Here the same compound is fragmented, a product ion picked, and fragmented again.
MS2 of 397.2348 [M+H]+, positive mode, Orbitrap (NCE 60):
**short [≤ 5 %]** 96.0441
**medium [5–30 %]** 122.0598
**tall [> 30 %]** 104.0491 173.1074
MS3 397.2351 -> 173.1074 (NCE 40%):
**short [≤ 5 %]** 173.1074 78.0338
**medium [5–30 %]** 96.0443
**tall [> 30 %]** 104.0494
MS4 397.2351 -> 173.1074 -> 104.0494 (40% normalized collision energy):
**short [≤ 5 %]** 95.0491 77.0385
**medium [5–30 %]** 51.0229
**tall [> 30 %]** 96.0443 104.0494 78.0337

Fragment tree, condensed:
C21H29N6O2+ -(C10H16N4O2)-> C11H13N2+
What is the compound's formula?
C21H28N6O2
Enter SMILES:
O=c1cc(N2CCC(NCc3nc(C(C)C)n4ccccc34)C2)n(C)c(=O)n1C
